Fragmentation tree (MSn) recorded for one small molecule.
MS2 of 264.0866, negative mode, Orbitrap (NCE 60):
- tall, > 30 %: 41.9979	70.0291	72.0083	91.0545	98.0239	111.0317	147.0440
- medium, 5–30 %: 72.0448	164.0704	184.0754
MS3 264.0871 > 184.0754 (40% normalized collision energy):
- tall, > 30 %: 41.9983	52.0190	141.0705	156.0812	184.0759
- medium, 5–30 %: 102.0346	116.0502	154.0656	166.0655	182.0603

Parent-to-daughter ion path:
C13H14NO5- -(CH4O4)-> C12H10NO-
1. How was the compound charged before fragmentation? [M-H]-
2. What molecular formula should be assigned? C13H15NO5
3. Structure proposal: O=C(O)CCC(=O)NC(Cc1ccccc1)C(=O)O
4. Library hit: Succinic acid L-phenylalanine
